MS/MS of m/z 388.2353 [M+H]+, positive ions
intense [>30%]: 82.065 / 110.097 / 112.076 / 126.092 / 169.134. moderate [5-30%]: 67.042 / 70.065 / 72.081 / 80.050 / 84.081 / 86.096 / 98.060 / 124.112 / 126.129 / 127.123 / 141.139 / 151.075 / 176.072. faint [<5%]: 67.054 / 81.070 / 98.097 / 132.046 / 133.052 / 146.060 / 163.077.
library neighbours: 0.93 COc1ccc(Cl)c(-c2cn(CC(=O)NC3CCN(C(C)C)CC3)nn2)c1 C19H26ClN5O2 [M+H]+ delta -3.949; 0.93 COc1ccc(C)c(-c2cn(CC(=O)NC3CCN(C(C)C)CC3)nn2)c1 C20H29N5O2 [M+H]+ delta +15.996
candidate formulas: C20H29N5O3 (+2.5 ppm), C16H33F3N3O2P (+4.6 ppm), C15H35F2N5S2 (-5.6 ppm), C17H31ClFN7 (-8.6 ppm); 45 CHNOPSFCl formulas within 10 ppm
formula: C20H29N5O3
fragments: 169.134 C9H17N2O+, 126.092 C7H12NO+, 112.076 C6H10NO+, 110.097 C7H12N+, 98.060 C5H8NO+, 84.081 C5H10N+, 82.065 C5H8N+, 70.065 C4H8N+
diagnostic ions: 84.081 = tetrahydropyridinium (piperidine type)
smiles: COc1ccc(-c2cn(CC(=O)NC3CCN(C(C)C)CC3)nn2)cc1OC
name: 2-[4-(3,4-dimethoxyphenyl)-1H-1,2,3-triazol-1-yl]-N-[1-(propan-2-yl)piperidin-4-yl]acetamide
instrument: Bruker timsTOF Pro 2
collision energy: 60 eV
ccs: 206.2
